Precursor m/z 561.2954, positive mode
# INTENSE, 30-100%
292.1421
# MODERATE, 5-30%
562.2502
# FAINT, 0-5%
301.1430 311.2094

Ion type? [2M+Na]+. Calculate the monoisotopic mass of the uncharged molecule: 269.1528. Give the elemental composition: C16H19N3O. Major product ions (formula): 292.1421 C16H19N3NaO+. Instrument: Bruker timsTOF Pro 2. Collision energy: 20 eV. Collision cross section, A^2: 254.5.
